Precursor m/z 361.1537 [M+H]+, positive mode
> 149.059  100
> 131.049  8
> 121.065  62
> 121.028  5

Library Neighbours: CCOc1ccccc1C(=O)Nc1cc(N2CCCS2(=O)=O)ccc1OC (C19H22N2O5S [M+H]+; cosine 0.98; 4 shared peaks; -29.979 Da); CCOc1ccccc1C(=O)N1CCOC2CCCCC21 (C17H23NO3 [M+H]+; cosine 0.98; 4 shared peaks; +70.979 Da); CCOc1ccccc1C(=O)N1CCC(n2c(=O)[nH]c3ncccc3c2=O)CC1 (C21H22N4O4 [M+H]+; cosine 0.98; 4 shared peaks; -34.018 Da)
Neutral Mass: 360.1474
Formula: C22H20N2O3
Fragments: 149.059 C9H9O2+; 131.049 C9H7O+; 121.065 C8H9O+; 121.028 C7H5O2+
Smiles: CCOc1ccccc1C(=O)Nc1cccc(NC(=O)c2ccccc2)c1
Instrument: Orbitrap ID-X
Collision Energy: 30% (normalized)
